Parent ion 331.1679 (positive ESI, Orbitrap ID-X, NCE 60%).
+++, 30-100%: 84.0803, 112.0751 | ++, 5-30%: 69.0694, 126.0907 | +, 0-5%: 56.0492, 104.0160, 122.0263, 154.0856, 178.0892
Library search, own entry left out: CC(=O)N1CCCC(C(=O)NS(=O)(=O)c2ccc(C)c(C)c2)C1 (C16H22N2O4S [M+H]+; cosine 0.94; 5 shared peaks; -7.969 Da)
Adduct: [M+H]+
Possible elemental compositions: C13H28FO6P (-0.4 ppm), C16H19FN6O (+0.6 ppm), C18H23ClN4 (-1.5 ppm), C15H26N2O4S (-2.1 ppm); 25 CHNOPSFCl formulas within 5 ppm
Formula: C15H26N2O4S
Can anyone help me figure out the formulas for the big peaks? 126.0907 C7H12NO+, 112.0751 C6H10NO+, 84.0803 C5H10N+, 69.0694 C5H9+, 56.0492 C3H6N+
SMILES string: CC(=O)N1CCCC(C(=O)N2CCC(C)(C)S(=O)(=O)CC2)C1
